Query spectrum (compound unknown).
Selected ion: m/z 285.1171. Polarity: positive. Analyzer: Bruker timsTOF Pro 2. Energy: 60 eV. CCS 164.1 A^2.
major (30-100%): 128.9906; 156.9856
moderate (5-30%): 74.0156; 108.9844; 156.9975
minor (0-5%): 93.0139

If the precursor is [M+H]+, then M = 285.1171 - 1.0073 = 284.1098 Da.
Considering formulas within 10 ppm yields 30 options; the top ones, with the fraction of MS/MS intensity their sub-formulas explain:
C10H19F2N2O3P -1.1 ppm, 99%
C14H18ClFN2O +2.3 ppm, 100%
C13H18FN2O2P +2.9 ppm, 100%
Fragment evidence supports C14H18ClFN2O and C13H18FN2O2P equally; accepted formula C14H18ClFN2O at +2.3 ppm with RDBE 6.
Fragment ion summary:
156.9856 C7H3ClFO+, loss of C7H16N2
128.9906 C6H3ClF+, loss of C8H16N2O
108.9844 C6H2Cl+, loss of C8H17FN2O
74.0156 C6H2+, loss of C8H17ClFN2O
Bond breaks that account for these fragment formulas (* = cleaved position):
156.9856 *C(=O)c1cccc(F)c1Cl
128.9906 *c1cccc(F)c1Cl
108.9844 *c1cccc(*)c1Cl
Result: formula C14H18ClFN2O, SMILES NCCC1CCCCN1C(=O)c1cccc(F)c1Cl
Configuration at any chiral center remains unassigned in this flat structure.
